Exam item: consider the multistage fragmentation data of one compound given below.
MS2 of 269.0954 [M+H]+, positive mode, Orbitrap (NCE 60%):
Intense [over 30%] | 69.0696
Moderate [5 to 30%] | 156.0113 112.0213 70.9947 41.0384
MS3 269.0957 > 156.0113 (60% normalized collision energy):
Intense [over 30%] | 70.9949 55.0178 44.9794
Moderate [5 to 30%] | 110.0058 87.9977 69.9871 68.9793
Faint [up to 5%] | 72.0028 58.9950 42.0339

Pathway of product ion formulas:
C12H17N2O3S+ -(C6H11NO)-> C6H6NO2S+
What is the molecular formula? C12H16N2O3S. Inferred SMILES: O=C(O)Cc1csc(CNC(=O)C2CCCC2)n1.
